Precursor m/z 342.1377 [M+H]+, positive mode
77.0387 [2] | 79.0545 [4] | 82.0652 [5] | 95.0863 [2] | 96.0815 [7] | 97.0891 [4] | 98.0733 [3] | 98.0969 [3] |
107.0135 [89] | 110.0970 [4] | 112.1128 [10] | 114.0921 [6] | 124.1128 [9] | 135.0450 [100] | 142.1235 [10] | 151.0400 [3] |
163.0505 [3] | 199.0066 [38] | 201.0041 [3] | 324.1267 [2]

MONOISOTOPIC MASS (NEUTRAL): 341.1297
MolecularFormula: C16H23NO5S
Structural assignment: CCC1(CO)CCN(S(=O)(=O)c2cccc3c2OCCO3)CC1
Which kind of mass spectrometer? Bruker timsTOF Pro 2
Collision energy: 40 eV
CCS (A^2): 172.1
